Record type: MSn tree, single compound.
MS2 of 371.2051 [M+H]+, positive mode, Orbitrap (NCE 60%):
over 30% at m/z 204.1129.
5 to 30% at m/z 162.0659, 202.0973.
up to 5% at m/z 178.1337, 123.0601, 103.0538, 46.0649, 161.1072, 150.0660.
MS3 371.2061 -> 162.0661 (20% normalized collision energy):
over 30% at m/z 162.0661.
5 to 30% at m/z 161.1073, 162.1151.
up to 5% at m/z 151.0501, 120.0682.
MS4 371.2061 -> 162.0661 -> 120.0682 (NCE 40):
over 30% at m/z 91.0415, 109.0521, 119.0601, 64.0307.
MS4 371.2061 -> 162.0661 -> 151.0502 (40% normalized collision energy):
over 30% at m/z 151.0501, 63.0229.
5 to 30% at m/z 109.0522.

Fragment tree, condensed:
C18H26F3N4O+ -(C10H18F3N)-> C8H8N3O+ -(CNO)-> C7H8N2+
Formula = C18H25F3N4O
Smiles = O=C(NCc1ccnc(N2CCCC2)c1)NC1CCC(C(F)(F)F)CC1
